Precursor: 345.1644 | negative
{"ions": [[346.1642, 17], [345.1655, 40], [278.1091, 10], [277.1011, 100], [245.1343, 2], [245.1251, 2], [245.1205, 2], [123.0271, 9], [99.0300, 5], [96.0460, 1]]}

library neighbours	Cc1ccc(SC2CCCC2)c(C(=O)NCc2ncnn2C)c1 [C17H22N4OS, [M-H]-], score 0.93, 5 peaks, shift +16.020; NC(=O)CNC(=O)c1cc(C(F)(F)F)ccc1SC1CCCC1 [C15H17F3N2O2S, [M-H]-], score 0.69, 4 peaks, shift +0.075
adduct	[M-H]-
formula	C19H26N2O2S
smiles	c1cc(SC2CCCC2)c(C(=O)NC2CCC(=O)N(C)C2)cc1C
name	2-(cyclopentylsulfanyl)-5-methyl-N-(1-methyl-6-oxopiperidin-3-yl)benzamide
instrument	Bruker timsTOF Pro 2
collision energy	stepped 20/40/60 eV
ccs	190.2
